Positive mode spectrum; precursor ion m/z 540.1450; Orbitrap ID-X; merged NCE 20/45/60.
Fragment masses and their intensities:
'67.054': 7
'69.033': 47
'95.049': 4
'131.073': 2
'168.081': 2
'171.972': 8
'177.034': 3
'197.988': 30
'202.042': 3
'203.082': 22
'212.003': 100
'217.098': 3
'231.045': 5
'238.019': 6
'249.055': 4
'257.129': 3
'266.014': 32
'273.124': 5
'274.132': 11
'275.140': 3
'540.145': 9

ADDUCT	[M+H]+
NEUTRAL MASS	539.1379
PRECURSOR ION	C28H28Cl2N3O4+
FRAGMENTS	266.014 C13H10Cl2NO+; 212.003 C10H8Cl2N+; 69.033 C4H5O+
FORMULA	C28H27Cl2N3O4
RDBE	16
GROUPS	carboxylic acid; aniline nitrogen; benzene ring; indole; piperidine; aryl chloride
SMILES	Cn1cc(C(=O)O)c2ccc(N3CCC(OCc4c(-c5c(Cl)cccc5Cl)noc4C4CC4)CC3)cc21
